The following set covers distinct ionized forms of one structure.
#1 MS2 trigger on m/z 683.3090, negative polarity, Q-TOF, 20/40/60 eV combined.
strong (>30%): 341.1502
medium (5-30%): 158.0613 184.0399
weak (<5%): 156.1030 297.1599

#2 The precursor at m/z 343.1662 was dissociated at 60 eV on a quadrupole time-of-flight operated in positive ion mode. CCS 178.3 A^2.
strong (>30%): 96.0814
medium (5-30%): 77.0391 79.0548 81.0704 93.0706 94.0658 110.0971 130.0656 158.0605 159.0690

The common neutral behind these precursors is 342.1581 from 683.3090 as [2M-H]-, 342.1589 from 343.1662 as [M+H]+.
Formula: C19H22N2O4
Fragments: from the [M+H]+ precursor, 159.0690 C10H9NO+, 158.0605 C10H8NO+, 130.0656 C9H8N+, 96.0814 C6H10N+, 94.0658 C6H8N+
Smiles: C(=O)(Cn1ccc(=O)c2ccccc21)N1CCCC(CC(=O)O)CC1
